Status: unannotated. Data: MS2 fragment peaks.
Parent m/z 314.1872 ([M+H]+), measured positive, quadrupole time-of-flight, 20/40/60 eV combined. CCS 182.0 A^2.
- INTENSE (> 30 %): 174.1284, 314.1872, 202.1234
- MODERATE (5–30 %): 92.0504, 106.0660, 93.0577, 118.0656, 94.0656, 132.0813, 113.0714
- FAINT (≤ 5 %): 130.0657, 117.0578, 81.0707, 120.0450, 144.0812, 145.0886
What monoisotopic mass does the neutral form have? 313.1790. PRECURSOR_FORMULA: C18H24N3O2+. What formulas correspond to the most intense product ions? 202.1234 C13H16NO+, 174.1284 C12H16N+, 132.0813 C9H10N+, 118.0656 C8H8N+, 106.0660 C7H8N+, 94.0656 C6H8N+, 93.0577 C6H7N+, 92.0504 C6H6N+. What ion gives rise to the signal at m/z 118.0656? C8H8N+. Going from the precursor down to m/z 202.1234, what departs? C5H8N2O. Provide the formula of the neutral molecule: C18H23N3O2. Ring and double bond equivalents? 9. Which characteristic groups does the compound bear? amide, pyridine. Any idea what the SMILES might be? C1CCC(C(C(=O)NCc2cc(C)on2)c2cccnc2)CC1.
